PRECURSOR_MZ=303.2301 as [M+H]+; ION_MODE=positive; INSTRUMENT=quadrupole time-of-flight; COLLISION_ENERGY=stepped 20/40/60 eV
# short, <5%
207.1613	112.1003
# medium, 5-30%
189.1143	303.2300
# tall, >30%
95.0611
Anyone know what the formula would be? C16H26N6
Groups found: tertiary amine, piperazine, pyrazole
In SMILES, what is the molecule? CC1CN(Cc2ccnn2C)CC(C)N1Cc1ccnn1C
Substance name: (2R,6S)-2,6-dimethyl-1,4-bis[(1-methyl-1H-pyrazol-5-yl)methyl]piperazine
